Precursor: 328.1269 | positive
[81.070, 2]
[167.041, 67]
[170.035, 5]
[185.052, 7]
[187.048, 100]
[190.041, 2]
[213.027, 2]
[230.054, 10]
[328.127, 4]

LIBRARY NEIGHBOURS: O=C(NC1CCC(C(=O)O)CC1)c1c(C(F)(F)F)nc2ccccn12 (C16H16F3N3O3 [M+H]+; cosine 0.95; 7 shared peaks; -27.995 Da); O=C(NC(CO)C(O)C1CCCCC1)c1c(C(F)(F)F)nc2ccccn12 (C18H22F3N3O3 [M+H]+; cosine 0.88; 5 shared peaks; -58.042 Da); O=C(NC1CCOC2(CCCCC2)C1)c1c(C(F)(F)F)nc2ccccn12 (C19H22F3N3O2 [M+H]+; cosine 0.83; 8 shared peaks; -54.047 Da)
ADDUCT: [M+H]+
NEUTRAL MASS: 327.1195
FORMULA: C15H16F3N3O2
SMILES: c1ccn2c(C(=O)NC3CCC(O)CC3)c(C(F)(F)F)nc2c1
INSTRUMENT: Orbitrap ID-X
COLLISION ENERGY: NCE 45
